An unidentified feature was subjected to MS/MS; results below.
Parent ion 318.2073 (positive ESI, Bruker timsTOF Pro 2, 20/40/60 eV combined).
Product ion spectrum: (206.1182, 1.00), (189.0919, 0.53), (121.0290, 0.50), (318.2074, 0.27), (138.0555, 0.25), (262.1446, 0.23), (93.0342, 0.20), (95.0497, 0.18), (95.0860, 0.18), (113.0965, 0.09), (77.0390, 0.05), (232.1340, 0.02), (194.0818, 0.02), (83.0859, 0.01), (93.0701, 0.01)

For [M+H]+ the neutral molecule weighs 318.2073 - 1.0073 = 317.2000.
Within 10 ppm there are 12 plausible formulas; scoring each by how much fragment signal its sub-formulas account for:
C12H27N7OS +0.8 ppm, 39%
C19H27NO3 +2.9 ppm, 100%
C14H28ClN5O +5.6 ppm, 77%
C13H28N5O2P +6.2 ppm, 31%
C12H24FN7O2 +7.8 ppm, 31%
Chosen: C19H27NO3. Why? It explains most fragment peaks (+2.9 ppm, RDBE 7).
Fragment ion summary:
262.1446 C15H20NO3+, loss of C4H8
206.1182 C12H16NO2+, loss of C7H12O
189.0919 C12H13O2+, loss of C7H15NO
138.0555 C7H8NO2+, loss of C12H20O
121.0290 C7H5O2+, loss of C12H23NO
Observed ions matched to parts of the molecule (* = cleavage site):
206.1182 *NC(=O)c1cccc(OC2CCCC2)c1
189.0919 *C(=O)c1cccc(OC2CCCC2)c1
121.0290 *Oc1cccc(C(*)=O)c1
It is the C19H27NO3 compound drawn as CC1(C)CC(NC(=O)c2cccc(OC3CCCC3)c2)CCO1.
